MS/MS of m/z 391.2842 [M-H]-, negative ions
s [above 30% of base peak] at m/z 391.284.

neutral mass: 392.2927
formula: C24H40O4
instrument: Orbitrap ID-X
collision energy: NCE 20
